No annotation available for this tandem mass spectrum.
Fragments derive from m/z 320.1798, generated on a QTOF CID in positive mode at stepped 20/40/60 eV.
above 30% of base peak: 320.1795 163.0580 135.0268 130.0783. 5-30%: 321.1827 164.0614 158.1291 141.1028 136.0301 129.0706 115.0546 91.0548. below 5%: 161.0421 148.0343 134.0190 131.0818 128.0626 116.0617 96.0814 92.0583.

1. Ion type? [M+H]+
2. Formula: C17H25N3OS
3. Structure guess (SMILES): NC(=O)CN1CCC(NC2CCCSc3ccccc32)CC1
4. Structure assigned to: 2-{4-[(2,3,4,5-tetrahydro-1-benzothiepin-5-yl)amino]piperidin-1-yl}acetamide
